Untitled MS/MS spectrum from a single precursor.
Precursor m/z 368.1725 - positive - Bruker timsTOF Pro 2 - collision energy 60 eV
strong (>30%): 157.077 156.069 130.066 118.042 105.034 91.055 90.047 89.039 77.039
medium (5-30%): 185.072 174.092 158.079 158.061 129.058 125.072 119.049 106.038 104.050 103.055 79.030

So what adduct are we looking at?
[M+H]+
Provide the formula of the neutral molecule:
C19H21N5O3
Name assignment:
2-(5-ethyl-1,3,4-oxadiazol-2-yl)-4-{4-[(1H-pyrazol-1-yl)methyl]benzoyl}morpholine
Proposed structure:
CCc1nnc(C2CN(C(=O)c3ccc(Cn4cccn4)cc3)CCO2)o1
